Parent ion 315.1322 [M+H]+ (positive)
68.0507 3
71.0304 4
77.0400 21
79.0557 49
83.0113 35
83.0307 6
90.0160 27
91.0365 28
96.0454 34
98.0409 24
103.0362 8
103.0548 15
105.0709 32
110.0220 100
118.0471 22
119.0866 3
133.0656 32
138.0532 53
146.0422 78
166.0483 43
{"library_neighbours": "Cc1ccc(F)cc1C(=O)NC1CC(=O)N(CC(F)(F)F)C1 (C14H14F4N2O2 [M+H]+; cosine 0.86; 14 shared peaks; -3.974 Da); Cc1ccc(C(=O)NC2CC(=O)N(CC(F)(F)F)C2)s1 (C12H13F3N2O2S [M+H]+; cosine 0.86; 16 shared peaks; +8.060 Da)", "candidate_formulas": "C10H15FN8O3 (-0.6 ppm), C15H17F3N2O2 (+2.3 ppm), C14H28Cl2OS (+3.6 ppm), C10H18N8O2S (-7.7 ppm); 47 CHNOPSFCl formulas within 10 ppm", "formula": "C15H17F3N2O2", "fragments": "166.0483 C6H7F3NO+; 138.0532 C5H7F3N+; 110.0220 C3H3F3N+; 90.0160 C3H2F2N+; 83.0113 C2H2F3+", "smiles": "FC(F)(F)CN1CC(NC(=O)c2ccc(CC)cc2)CC1=O", "instrument": "Bruker timsTOF Pro 2", "collision_energy": "60 eV"}
